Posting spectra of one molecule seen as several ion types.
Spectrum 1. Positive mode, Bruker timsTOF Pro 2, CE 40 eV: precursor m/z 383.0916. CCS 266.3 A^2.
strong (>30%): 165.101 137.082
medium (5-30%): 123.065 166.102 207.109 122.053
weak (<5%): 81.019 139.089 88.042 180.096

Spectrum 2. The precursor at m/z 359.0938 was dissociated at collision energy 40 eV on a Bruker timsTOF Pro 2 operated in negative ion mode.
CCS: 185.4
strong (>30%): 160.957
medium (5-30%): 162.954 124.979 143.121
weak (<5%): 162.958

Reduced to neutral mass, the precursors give 360.1024 from 383.0916 as [M+Na]+, 360.1011 from 359.0938 as [M-H]-.
1. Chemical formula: C16H22Cl2N2O3
2. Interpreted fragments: from the [M-H]- precursor, 160.957 C6H3Cl2O-; 124.979 C6H2ClO-
3. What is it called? N-[(tert-butylcarbamoyl)methyl]-2-(2,4-dichlorophenoxy)-N-methylpropanamide
4. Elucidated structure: CC(Oc1ccc(Cl)cc1Cl)C(=O)N(C)CC(=O)NC(C)(C)C
